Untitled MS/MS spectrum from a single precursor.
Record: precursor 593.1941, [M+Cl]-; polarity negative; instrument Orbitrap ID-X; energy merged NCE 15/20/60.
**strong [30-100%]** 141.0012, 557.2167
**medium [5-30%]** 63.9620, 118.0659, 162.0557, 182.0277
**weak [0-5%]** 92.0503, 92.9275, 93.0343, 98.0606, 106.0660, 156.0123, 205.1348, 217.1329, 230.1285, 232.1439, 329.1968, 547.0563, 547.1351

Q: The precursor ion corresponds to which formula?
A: C26H34ClN6O6S-
Q: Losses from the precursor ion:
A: ClH (hydrogen chloride) to 557.2167
Q: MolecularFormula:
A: C26H34N6O6S
Q: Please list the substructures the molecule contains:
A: carboxylic acid, amide, sulfonamide, guanidine, benzene ring, pyrrolidine
Q: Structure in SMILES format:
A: NC(N)=NCCCCC(=O)Nc1ccc(CC(NC(=O)C2CCCN2S(=O)(=O)c2ccccc2)C(=O)O)cc1
